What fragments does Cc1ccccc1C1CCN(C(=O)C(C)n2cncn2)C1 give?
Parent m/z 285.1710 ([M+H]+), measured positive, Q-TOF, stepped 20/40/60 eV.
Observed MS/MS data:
| m/z (Th) | RA | ion |
| --- | --- | --- |
| 70.0660 | 5 | C4H8N+ |
| 91.0549 | 12 | C7H7+ |
| 103.0548 | 4 | C8H7+ |
| 105.0705 | 35 | C8H9+ |
| 115.0547 | 11 | C9H7+ |
| 117.0701 | 18 | C9H9+ |
| 119.0862 | 6 | C9H11+ |
| 128.0627 | 14 | C10H8+ |
| 129.0700 | 11 | C10H9+ |
| 130.0774 | 21 | C10H10+ |
| 143.0858 | 12 | C11H11+ |
| 145.1013 | 60 | C11H13+ |
| 160.1127 | 28 | C11H14N+ |
| 188.1437 | 100 | C13H18N+ |
| 216.1388 | 33 | C14H18NO+ |
| 285.1717 | 74 | C16H21N4O+ |
CCS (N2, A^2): 175.5
